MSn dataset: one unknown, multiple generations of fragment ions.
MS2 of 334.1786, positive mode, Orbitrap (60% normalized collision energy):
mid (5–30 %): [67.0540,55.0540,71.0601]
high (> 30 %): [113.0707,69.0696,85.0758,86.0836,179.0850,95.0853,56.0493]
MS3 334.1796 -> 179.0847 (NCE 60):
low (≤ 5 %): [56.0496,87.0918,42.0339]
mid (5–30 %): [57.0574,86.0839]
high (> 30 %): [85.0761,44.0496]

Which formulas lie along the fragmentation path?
C14H28N3O4S+ -(C8H13NO2)-> C6H15N2O2S+
Q: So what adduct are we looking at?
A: [M+H]+
Q: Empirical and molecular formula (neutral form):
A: C14H27N3O4S
Q: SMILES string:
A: C(=O)(NC1CCOC(C)(C)C1)N1CCN(S(=O)(=O)CC)CC1
